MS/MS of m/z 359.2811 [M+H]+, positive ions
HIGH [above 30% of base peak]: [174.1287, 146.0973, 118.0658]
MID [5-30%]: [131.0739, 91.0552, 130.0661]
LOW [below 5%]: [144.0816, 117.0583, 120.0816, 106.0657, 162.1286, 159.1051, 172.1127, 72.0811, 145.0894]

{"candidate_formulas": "C21H34N4O (+1.6 ppm), C18H35FN4O2 (-1.6 ppm), C16H34F4N4 (+5.2 ppm); 11 CHNOPSFCl formulas within 10 ppm", "formula": "C21H34N4O", "fragments": "174.1287 C12H16N+, 146.0973 C10H12N+, 131.0739 C9H9N+, 118.0658 C8H8N+, 91.0552 C7H7+", "smiles": "C(C)N(C)CC1CCN(C(=O)NCc2ccccc2N2CCCCC2)C1", "name": "3-{[ethyl(methyl)amino]methyl}-N-{[2-(piperidin-1-yl)phenyl]methyl}pyrrolidine-1-carboxamide", "instrument": "Bruker timsTOF Pro 2", "collision_energy": "60 eV", "ccs": "193.4"}
